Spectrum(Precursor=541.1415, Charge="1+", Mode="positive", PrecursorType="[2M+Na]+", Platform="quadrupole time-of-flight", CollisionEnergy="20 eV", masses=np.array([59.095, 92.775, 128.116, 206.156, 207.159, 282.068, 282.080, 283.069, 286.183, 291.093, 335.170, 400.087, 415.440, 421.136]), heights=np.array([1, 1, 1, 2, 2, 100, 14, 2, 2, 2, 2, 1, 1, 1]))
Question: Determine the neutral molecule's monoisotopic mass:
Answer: 259.0768
Question: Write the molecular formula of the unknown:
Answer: C10H11F2N3O3
Question: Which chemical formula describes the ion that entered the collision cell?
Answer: C20H22F4N6NaO6+
